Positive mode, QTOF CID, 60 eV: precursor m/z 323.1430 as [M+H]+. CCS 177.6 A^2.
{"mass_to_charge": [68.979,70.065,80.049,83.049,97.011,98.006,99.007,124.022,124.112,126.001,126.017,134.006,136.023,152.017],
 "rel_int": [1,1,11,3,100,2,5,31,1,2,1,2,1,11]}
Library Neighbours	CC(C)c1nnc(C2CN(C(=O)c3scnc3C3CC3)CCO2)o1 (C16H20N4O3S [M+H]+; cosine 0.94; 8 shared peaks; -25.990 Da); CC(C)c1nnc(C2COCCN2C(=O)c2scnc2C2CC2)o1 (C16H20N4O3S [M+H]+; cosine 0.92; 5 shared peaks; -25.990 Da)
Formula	C16H22N2O3S
Fragments	152.017 C7H6NOS+; 124.022 C6H6NS+; 83.049 C5H7O+; 80.049 C5H6N+
Groups	amide; morpholine; thiazole
Smiles	CCC1CN(C(=O)c2scnc2C2CC2)CC2(CCOC2)O1
